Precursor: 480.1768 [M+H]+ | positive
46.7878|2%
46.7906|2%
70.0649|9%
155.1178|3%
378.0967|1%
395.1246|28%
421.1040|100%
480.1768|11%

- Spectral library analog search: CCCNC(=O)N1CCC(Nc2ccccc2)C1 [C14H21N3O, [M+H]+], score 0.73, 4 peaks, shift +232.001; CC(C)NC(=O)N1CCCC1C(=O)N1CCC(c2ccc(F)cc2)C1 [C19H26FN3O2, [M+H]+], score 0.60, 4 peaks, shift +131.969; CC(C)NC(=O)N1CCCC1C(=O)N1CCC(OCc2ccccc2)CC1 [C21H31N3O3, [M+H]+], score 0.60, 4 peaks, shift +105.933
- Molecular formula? C23H25ClF3N5O
- Chemical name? NVS-PAK1-1
- 2D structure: CC(C)NC(=O)N1CCC(N=C2Nc3cc(F)ccc3N(CC(F)F)c3ccc(Cl)cc32)C1
- MS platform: Orbitrap ID-X
- Energy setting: 30% (normalized)
